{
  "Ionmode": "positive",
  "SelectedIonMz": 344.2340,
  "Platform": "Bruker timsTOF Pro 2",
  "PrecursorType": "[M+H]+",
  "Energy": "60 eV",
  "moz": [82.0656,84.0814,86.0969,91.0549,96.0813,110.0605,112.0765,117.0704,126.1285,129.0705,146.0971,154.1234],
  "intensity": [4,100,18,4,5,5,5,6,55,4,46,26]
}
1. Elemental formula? C20H29N3O2
2. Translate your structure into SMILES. Cc1ccc(C(=O)NC2CCN(C(=O)NC3CCCCC3)CC2)cc1
